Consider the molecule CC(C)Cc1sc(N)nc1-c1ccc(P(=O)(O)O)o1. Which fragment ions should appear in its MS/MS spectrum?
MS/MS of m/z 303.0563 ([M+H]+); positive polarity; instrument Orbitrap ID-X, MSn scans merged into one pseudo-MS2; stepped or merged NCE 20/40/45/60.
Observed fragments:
303.057 | 100 / 285.046 | 66 / 151.032 | 52 / 92.049 | 40 / 150.025 | 24 / 65.039 | 22 / 179.027 | 22 / 241.991 | 16 / 195.022 | 15 / 120.044 | 11 / 193.080 | 11 / 152.016 | 10 / 123.014 | 8 / 167.027 | 7 / 168.011 | 6 / 59.990 | 5
